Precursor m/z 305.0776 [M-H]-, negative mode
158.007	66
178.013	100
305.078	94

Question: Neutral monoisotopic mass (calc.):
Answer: 306.0838
Question: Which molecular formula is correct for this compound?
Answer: C15H15FN2O2S
Question: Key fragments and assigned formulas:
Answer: 178.013 C9H5FNS-, 158.007 C9H4NS-
Question: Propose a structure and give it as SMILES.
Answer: O=C(NCc1nc(-c2ccccc2F)cs1)C1CCOC1
Question: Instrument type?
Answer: Bruker timsTOF Pro 2
Question: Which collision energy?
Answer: 20 eV
Question: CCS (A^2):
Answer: 175.5
